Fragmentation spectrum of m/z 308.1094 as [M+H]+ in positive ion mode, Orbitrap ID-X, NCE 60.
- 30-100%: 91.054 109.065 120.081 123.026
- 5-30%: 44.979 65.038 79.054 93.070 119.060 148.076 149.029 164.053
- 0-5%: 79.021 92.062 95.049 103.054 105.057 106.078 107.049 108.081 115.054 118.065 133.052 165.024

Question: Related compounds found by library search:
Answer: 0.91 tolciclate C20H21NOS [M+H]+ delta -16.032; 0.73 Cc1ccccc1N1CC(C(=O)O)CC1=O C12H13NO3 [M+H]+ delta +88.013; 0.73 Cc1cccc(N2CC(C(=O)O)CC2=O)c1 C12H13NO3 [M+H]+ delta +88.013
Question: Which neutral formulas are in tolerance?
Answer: C13H20Cl2FN3 (+1.0 ppm), C9H21ClF2N3O2P (-2.2 ppm), C19H17NOS (-3.1 ppm), C19H14FNO2 (+4.1 ppm), C11H15F6NO2 (+4.6 ppm); 23 CHNOPSFCl formulas within 5 ppm
Question: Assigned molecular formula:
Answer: C19H17NOS
Question: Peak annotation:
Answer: 149.029 C8H7NS+, 120.081 C8H10N+, 91.054 C7H7+
Question: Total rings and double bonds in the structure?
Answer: 12
Question: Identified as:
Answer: tolnaftate
Question: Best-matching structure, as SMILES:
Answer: Cc1cccc(N(C)C(=S)Oc2ccc3ccccc3c2)c1
